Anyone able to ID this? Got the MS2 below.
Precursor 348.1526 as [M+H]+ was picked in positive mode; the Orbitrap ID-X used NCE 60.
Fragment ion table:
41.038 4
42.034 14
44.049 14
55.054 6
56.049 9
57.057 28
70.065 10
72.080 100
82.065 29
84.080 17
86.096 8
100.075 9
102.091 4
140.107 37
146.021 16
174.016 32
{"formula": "C15H20F3N3O3", "groups": "amide; alcohol; tertiary amine; pyridine; morpholine; trifluoromethyl", "smiles": "FC(F)(F)c1cc(C(=O)NCC2(CO)COCC(C)N2C)ccn1"}
